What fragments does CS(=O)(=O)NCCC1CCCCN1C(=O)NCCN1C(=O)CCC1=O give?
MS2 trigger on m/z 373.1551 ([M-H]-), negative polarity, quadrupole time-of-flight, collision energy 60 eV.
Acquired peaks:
63.9621 [175] "O2S-"
78.9730 [136] "HNO2S-"
78.9856 [116] "CH3O2S-"
93.9961 [316] "CH4NO2S-"
121.0110 [31]
205.1016 [1000] "C8H17N2O2S-"
CCS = 201.4
